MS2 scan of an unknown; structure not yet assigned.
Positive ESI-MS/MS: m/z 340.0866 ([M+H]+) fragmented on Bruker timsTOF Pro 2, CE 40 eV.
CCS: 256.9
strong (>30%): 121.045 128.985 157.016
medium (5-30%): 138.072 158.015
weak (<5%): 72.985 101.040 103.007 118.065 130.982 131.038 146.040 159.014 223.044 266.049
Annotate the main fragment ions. 157.016 C6H6ClN2O+; 128.985 C4H2ClN2O+; 121.045 C8H6F+
Which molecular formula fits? C15H15ClFN3O3
Double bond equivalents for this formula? 9
Structure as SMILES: CCn1ncc(Cl)c1C(=O)NCC(C(=O)O)c1ccc(F)cc1
